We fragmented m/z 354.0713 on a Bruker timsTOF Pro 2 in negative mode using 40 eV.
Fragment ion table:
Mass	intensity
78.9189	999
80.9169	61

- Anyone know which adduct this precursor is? [M-H]-
- Are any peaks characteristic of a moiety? 78.9189 = bromide
- Deduce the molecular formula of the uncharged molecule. C16H22BrNO3
- What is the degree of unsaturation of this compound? 6
- Report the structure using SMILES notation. COc1ccc(C(=O)NCC(O)C2CCCCC2)cc1Br
- Identity: 3-bromo-N-(2-cyclohexyl-2-hydroxyethyl)-4-methoxybenzamide
